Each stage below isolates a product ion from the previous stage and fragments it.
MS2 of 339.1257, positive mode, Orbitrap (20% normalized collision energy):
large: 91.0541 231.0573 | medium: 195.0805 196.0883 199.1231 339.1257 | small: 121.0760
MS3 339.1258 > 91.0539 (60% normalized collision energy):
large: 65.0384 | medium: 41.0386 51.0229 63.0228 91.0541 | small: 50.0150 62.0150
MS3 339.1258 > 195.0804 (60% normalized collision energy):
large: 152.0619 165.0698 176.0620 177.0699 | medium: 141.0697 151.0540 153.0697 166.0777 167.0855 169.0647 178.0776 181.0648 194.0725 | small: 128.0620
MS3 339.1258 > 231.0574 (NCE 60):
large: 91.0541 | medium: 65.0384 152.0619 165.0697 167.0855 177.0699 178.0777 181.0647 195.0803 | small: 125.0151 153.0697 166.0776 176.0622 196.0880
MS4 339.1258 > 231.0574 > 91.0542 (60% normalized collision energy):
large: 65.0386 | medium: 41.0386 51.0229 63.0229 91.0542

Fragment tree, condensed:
C20H20ClN2O+ -(C13H13ClN2O)-> C7H7+
C20H20ClN2O+ -(C6H9ClN2)-> C14H11O+
C20H20ClN2O+ -(C6H8N2)-> C14H12ClO+ -(C7H5ClO)-> C7H7+
Question: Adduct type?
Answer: [M+H]+
Question: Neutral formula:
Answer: C20H19ClN2O
Question: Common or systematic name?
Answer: N-[2-(benzyloxy)-5-chlorobenzyl]-N-(4-pyridinylmethyl)amine
Question: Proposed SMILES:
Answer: Clc1ccc(OCc2ccccc2)c(CNCc2ccncc2)c1
